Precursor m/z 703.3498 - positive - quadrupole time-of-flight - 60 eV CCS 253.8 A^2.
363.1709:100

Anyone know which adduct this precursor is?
[2M+Na]+
What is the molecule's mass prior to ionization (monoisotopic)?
340.1798
Formula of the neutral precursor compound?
C17H25FN2O4
Precursor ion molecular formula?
C34H50F2N4NaO8+
